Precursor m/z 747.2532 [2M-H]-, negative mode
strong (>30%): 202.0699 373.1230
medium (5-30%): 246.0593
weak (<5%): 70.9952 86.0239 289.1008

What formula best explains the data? C19H22N2O4S. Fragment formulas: 373.1230 C19H21N2O4S-; 202.0699 C12H12NS-. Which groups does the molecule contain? carboxylic acid, amide, benzene ring, morpholine, thiazole. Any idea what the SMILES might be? CCc1ccc(-c2nc(C)c(C(=O)N3CCOC(CC(=O)O)C3)s2)cc1. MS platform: Bruker timsTOF Pro 2. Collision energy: stepped 20/40/60 eV. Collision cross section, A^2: 260.0.
